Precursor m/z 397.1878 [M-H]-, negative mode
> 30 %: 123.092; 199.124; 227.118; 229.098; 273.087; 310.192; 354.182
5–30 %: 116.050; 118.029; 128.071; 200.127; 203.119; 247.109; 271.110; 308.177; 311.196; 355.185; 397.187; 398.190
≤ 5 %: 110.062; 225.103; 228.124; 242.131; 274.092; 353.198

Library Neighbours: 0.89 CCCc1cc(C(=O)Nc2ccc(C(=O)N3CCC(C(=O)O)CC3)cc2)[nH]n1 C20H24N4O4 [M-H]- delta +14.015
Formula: C21H26N4O4
Smiles: CC(C)(C)c1cc(C(=O)Nc2ccc(C(=O)N3CCC(C(=O)O)CC3)cc2)[nH]n1
Instrument: Bruker timsTOF Pro 2
Collision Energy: 40 eV
Ccs: 223.8
